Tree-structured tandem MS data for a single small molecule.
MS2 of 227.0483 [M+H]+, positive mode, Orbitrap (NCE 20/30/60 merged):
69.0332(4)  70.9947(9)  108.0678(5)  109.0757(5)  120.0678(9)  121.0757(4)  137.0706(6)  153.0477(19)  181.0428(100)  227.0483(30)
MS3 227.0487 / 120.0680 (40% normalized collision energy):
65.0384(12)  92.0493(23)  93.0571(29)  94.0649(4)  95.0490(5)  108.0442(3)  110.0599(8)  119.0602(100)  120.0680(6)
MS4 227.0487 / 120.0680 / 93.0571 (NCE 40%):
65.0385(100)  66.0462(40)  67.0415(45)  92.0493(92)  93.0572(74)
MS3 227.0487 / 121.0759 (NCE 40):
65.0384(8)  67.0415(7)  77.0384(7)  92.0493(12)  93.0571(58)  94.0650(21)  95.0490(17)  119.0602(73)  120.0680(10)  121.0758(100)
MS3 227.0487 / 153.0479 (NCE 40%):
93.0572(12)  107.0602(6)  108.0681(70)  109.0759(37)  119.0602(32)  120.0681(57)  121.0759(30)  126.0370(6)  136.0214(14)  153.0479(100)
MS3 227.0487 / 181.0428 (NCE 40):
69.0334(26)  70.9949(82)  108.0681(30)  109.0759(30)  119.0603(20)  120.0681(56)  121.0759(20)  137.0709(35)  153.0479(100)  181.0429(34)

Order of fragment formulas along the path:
C9H11N2O3S+, minus C2H2O3 gives C7H9N2S+
C9H11N2O3S+, minus CH2O2 gives C8H9N2OS+
Question: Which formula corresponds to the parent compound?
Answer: C9H10N2O3S
Question: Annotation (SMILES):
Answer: O=C(O)Cc1csc(N2CCCC2=O)n1
